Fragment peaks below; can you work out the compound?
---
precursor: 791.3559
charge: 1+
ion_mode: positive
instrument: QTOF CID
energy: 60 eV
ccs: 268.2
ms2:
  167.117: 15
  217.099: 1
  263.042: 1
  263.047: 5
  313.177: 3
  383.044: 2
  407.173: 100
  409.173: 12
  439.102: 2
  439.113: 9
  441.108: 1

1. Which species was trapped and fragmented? [2M+Na]+
2. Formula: C17H28N4O4S
3. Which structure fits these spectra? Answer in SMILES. CNS(=O)(=O)Cc1ccc(CNC(=O)N(C)CC(=O)NC(C)(C)C)cc1
4. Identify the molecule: N-tert-butyl-2-{methyl[({4-[(methylsulfamoyl)methyl]phenyl}methyl)carbamoyl]amino}acetamide
